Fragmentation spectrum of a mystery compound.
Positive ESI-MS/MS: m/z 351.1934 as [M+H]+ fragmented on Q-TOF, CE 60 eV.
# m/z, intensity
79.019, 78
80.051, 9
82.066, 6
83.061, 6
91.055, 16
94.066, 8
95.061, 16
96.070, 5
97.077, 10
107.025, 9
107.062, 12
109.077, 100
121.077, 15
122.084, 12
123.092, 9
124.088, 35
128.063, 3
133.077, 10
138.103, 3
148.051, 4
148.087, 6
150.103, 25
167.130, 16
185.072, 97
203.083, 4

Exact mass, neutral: 350.1855
Which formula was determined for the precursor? C19H23N6O+
Write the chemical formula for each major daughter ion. 185.072 C11H9N2O+, 150.103 C8H12N3+, 124.088 C6H10N3+, 109.077 C6H9N2+, 95.061 C5H7N2+
m/z 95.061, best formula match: C5H7N2+
Precursor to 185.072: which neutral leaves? C8H14N4
Signature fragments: 91.055 = benzyl/tropylium
Which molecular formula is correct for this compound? C19H22N6O
Unsaturation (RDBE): 12
List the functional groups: amide; primary amine; benzene ring; pyrrolidine; imidazole; pyrazole
Compound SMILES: Cn1cncc1C1CN(C(=O)c2cc(Cc3ccccc3)n[nH]2)CC1N
